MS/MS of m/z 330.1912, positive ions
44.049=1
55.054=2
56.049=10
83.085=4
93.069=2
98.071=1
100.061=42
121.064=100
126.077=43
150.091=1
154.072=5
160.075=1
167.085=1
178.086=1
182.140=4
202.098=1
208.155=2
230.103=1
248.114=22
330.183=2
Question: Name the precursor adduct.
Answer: [M+H]+
Question: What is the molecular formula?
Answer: C17H23N5O2
Question: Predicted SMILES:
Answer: CC(Oc1ccccc1)C(=O)NCc1nnnn1C1CCCCC1
Question: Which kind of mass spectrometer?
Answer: Orbitrap ID-X
Question: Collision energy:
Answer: NCE 30%
